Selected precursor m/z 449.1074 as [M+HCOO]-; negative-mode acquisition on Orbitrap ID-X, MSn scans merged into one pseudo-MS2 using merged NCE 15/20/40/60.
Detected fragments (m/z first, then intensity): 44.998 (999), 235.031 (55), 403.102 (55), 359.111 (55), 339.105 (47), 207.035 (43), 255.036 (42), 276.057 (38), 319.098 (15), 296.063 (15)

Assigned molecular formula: C19H15F3N4O3. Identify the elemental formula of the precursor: C20H16F3N4O5-. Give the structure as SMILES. NC1CCN(c2nc3c(cc2F)c(=O)c(C(=O)O)cn3-c2ccc(F)cc2F)C1. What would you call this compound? Tosufloxacin.
